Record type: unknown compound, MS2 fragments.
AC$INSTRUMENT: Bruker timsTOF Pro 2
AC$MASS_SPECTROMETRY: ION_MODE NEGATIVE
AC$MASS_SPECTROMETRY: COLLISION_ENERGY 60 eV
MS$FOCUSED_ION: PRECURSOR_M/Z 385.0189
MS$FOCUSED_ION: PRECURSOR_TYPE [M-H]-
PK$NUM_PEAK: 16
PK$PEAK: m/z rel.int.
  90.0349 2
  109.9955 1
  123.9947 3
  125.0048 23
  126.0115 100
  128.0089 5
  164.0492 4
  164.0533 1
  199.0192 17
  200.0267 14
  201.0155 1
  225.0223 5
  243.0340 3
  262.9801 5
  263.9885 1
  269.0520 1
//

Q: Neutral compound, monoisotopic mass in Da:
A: 386.0259
Q: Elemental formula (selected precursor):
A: C16H15Cl2N2O3S-
Q: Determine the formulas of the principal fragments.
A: 126.0115 C6H5ClN-
Q: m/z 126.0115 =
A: C6H5ClN-
Q: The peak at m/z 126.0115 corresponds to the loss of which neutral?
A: C10H10ClNO3S
Q: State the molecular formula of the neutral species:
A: C16H16Cl2N2O3S
Q: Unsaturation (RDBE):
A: 9
Q: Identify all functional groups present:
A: amide, aniline nitrogen, sulfonamide, benzene ring, aryl chloride
Q: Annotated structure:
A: CC(C)NC(=O)c1ccc(Cl)c(S(=O)(=O)Nc2ccc(Cl)cc2)c1
